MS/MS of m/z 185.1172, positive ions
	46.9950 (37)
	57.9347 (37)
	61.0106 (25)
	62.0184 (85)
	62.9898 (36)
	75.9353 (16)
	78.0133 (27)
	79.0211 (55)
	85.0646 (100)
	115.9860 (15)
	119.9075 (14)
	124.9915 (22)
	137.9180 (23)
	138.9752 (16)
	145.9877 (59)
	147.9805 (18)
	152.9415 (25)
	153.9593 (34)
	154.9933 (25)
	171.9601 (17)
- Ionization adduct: [M+H-H2O]+
- Assigned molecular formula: C10H18O4
- What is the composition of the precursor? C10H17O3+
- Class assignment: Fatty alcohols
- Can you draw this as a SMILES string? CC(O)CCC(O)CC1CCC(=O)O1
- Which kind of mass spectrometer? Orbitrap ID-X, MSn scans merged into one pseudo-MS2
- Collision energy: merged NCE 15/20/40/60
